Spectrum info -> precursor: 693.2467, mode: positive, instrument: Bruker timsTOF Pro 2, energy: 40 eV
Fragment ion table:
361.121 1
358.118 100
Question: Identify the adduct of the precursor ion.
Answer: [2M+Na]+
Question: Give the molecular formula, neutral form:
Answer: C16H18FN3O4
